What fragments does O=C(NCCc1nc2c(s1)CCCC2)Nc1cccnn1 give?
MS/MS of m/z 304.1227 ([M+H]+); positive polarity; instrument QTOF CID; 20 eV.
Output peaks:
209.074 100 C10H13N2OS+
183.095 61 C9H15N2S+
122.035 13 C5H4N3O+
96.056 9 C4H6N3+
304.121 3 C14H18N5OS+
154.069 2 C8H12NS+
